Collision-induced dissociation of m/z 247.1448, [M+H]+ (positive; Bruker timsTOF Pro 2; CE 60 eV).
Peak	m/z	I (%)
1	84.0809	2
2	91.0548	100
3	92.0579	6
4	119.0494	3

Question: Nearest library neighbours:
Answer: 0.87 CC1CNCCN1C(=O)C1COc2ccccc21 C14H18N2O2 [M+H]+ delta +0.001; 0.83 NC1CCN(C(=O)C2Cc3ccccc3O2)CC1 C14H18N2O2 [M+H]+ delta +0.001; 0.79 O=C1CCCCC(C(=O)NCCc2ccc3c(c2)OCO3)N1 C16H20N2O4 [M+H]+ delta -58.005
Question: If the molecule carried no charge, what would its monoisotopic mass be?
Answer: 246.1368
Question: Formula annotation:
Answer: C14H18N2O2
Question: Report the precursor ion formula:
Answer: C14H19N2O2+
Question: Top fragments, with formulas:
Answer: 119.0494 C8H7O+; 91.0548 C7H7+
Question: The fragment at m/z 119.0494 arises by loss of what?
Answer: C6H12N2O
Question: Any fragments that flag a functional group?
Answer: 91.0548 = benzyl/tropylium
Question: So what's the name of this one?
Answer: 1-[1-(2,3-dihydro-1-benzofuran-3-carbonyl)pyrrolidin-3-yl]methanamine
Question: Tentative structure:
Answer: NCC1CCN(C(=O)C2COc3ccccc32)C1
